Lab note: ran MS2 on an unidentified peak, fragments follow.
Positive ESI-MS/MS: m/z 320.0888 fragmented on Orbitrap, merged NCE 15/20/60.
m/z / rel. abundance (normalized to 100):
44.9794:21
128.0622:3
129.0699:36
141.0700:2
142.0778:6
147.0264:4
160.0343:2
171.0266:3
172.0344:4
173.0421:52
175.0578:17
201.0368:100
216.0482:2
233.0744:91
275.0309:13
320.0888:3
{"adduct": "[M+H]+", "formula": "C15H17N3OS2", "smiles": "CCNC(=S)NNC(=O)c1csc(C)c1-c1ccccc1"}
